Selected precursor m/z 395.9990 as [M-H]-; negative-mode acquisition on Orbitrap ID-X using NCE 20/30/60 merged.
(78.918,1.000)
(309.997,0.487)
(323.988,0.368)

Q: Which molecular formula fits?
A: C18H12BrN3O3
Q: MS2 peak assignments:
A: 309.997 C15H9BrN3-, 78.918 Br-
Q: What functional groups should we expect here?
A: benzene ring, indole, aryl bromide
Q: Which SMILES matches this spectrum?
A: CC(=O)ON=C1C(c2c(O)[nH]c3cc(Br)ccc23)=Nc2ccccc21
Q: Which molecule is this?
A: BIO-Acetoxime
